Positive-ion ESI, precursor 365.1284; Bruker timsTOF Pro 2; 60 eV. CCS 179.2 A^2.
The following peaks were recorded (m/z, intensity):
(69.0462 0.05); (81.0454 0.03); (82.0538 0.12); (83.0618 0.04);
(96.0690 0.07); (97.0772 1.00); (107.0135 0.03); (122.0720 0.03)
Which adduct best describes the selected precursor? [M+H]+. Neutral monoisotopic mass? 364.1205. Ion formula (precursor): C16H21N4O4S+. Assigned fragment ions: 97.0772 C5H9N2+; 96.0690 C5H8N2+; 83.0618 C4H7N2+; 82.0538 C4H6N2+; 81.0454 C4H5N2+; 69.0462 C3H5N2+. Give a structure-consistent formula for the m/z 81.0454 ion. C4H5N2+. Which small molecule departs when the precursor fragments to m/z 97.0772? C11H12N2O4S. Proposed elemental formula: C16H20N4O4S. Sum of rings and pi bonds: 9. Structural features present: tertiary amine; sulfonamide; benzene ring; piperazine; imidazole. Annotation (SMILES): CN1CCN(S(=O)(=O)c2cccc3c2OCCO3)CC1c1ncc[nH]1.
